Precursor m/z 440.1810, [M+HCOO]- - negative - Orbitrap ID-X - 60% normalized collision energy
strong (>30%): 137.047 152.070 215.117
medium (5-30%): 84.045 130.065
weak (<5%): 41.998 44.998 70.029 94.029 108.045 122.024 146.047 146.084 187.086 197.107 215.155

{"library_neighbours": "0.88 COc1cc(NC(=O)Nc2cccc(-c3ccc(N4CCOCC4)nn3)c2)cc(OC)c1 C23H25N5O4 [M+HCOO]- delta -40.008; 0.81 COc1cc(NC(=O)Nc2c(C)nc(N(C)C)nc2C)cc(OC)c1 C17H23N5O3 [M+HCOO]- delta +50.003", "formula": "C22H25N3O4", "smiles": "N(C(=O)Nc1ccc2c(c1)CCCN2C(=O)C1CC1)c1cc(OC)cc(OC)c1"}
